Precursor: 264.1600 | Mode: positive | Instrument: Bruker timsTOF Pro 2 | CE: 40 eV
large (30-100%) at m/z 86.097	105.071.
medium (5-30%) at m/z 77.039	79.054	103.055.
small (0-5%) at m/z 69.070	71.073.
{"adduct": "[M+H]+", "candidate_formulas": "C12H22FNO4 (-2.1 ppm), C15H21NO3 (+2.2 ppm), C10H22ClN5O (+5.5 ppm), C9H22N5O2P (+6.1 ppm), C8H18FN7O2 (+8.1 ppm); 8 CHNOPSFCl formulas within 10 ppm", "formula": "C15H21NO3", "precursor_ion": "C15H22NO3+", "groups": "carboxylic acid, amide, benzene ring", "smiles": "Cc1ccccc1CC(=O)NC(C(=O)O)C(C)(C)C"}
